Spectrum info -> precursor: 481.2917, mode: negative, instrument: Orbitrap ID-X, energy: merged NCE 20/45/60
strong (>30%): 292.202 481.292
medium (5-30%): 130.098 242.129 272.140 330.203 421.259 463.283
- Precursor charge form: [M-H]-
- Mass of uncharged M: 482.3005
- Possible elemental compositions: C22H42F3N4O2P (-1.6 ppm), C23H42ClF3N4O (-2.0 ppm), C26H38N6O3 (-3.2 ppm), C26H43F5S (-3.3 ppm), C20H44FN6O2PS (+4.5 ppm); 51 CHNOPSFCl formulas within 5 ppm
- Determine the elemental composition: C26H38N6O3
- Key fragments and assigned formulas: 463.283 C26H35N6O2-, 421.259 C25H33N4O2-, 292.202 C16H26N3O2-, 272.140 C15H18N3O2-, 242.129 C14H16N3O-
- List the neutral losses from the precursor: H2O (water) to 463.283
- Inferred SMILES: NC(=O)C(Cc1ccccc1)NC(=O)C(CCCN=C(N)N)NC(=O)C12CC3CC(CC(C3)C1)C2
